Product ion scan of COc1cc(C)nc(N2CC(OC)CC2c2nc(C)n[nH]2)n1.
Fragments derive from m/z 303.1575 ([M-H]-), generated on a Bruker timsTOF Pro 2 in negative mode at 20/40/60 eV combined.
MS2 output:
(106.0411 5)
(107.0262 3)
(120.0560 4)
(124.0514 20)
(138.0673 22)
(188.0942 23)
(271.1311 41)
(303.1581 100)
